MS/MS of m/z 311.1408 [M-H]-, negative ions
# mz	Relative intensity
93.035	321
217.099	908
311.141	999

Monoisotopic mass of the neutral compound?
312.1474
Which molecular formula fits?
C18H20N2O3
Canonical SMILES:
c1cc(NC(=O)CC)cc(C(=O)NCCOc2ccccc2)c1
Which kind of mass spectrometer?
Bruker timsTOF Pro 2
Energy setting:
20 eV
CCS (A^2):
181.9
